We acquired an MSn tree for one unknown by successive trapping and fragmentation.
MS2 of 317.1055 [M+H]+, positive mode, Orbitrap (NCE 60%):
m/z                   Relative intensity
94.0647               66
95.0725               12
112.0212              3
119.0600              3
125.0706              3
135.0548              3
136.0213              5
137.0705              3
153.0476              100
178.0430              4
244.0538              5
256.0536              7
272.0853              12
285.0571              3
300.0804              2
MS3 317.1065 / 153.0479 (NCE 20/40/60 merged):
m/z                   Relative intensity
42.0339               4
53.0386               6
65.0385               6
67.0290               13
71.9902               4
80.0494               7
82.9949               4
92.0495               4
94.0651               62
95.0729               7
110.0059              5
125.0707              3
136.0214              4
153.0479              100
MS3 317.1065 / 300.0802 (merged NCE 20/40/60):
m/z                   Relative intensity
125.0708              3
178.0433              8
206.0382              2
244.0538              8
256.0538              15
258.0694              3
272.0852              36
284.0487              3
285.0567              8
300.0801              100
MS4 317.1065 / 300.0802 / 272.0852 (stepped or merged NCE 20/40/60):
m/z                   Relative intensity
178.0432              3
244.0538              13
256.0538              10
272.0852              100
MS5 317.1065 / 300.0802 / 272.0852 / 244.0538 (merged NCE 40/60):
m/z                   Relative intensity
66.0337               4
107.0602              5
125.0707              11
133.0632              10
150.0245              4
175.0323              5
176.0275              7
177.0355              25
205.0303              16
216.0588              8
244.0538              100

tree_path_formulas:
C15H17N4O2S+, minus C8H8N2O2 gives C7H9N2S+
C15H17N4O2S+, minus H3N gives C15H14N3O2S+, minus CO gives C14H14N3OS+, minus C2H4 gives C12H10N3OS+
Question: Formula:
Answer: C15H16N4O2S
Question: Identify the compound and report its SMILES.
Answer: Cc1cc(C)nc(SCC(=O)Nc2oc(C)c(C)c2C#N)n1
